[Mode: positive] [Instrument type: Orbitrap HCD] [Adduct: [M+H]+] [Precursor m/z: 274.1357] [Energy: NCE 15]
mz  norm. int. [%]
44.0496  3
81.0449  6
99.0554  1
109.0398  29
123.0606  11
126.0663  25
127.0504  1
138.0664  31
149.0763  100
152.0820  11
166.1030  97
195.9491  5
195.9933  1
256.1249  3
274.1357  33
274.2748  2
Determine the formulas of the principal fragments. 166.1030 C10H13FN+, 149.0763 C10H10F+, 138.0664 C6H8N3O+, 126.0663 C5H8N3O+, 109.0398 C5H5N2O+. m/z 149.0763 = C10H10F+. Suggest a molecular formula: C15H16FN3O. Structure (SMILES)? c1cn[nH]c1CC(=O)NC1CC1(C)c1ccc(F)cc1.
